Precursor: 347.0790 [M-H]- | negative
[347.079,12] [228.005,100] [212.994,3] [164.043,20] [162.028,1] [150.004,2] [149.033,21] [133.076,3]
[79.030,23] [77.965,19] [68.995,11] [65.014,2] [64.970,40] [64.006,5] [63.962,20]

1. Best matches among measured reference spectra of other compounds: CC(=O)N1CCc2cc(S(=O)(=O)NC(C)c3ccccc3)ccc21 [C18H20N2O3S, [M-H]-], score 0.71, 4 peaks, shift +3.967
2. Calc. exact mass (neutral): 348.0868
3. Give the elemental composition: C13H15F3N4O2S
4. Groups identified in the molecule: sulfonamide, pyridine, pyrazole, trifluoromethyl
5. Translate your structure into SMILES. Cn1nc(C(F)(F)F)cc1S(=O)(=O)NCCCc1ccccn1
6. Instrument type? Orbitrap ID-X
7. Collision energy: NCE 45
